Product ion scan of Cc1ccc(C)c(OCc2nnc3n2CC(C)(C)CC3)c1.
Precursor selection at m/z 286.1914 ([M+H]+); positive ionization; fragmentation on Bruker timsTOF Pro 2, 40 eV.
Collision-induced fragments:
```
97.064|10;
110.072|2 C5H8N3+;
136.088|4 C7H10N3+;
137.095|3 C9H13O+;
150.103|100 C8H12N3+;
164.119|7 C9H14N3+;
165.127|69
```
